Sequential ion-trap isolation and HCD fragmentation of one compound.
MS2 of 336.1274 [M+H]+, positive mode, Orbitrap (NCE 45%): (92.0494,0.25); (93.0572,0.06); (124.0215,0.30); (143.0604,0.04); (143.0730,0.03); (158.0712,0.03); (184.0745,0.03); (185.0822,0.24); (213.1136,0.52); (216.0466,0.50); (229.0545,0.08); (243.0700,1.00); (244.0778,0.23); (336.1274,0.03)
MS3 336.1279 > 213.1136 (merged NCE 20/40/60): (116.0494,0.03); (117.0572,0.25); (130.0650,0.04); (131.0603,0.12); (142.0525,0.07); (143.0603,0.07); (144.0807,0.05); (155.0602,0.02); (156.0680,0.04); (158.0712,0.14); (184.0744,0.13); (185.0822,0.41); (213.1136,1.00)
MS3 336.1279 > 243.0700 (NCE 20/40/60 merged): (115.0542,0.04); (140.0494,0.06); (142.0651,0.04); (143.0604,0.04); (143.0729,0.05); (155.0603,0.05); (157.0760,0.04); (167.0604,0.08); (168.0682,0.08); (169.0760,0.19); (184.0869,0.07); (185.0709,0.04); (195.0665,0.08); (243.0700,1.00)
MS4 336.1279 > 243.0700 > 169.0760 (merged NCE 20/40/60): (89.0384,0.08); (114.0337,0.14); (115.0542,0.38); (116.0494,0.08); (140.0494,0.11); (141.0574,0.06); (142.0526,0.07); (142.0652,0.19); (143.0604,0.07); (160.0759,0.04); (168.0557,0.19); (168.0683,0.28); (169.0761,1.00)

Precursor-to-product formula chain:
C18H18N5S+ -(C6H5NS)-> C12H13N4+
C18H18N5S+ -(C6H7N)-> C12H11N4S+
formula	C18H17N5S
smiles	CCn1c(SCc2cccnc2)nnc1-c1c[nH]c2ccccc12
